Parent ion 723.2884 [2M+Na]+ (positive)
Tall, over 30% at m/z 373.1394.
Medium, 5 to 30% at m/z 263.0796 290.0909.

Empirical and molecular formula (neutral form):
C18H18N6O2
Main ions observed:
373.1394 C18H18N6NaO2+; 263.0796 C14H12N2NaO2+
Identify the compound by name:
N-[1-(1-cyclopropyl-1H-1,2,3,4-tetrazol-5-yl)ethyl]-4-phenoxypyridine-2-carboxamide
Identify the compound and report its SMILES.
CC(NC(=O)c1cc(Oc2ccccc2)ccn1)c1nnnn1C1CC1
Instrument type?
Bruker timsTOF Pro 2
Energy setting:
40 eV
Collision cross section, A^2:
266.3
